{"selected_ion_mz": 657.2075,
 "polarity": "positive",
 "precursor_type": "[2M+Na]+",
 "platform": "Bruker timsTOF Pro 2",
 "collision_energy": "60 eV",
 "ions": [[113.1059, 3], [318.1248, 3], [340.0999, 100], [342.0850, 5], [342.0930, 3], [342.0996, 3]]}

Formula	C17H19NO3S
Groups	amide, methoxy, benzene ring, thiophene
Smiles	COc1cc(C)c(NC(=O)c2sccc2C2CC2)cc1OC
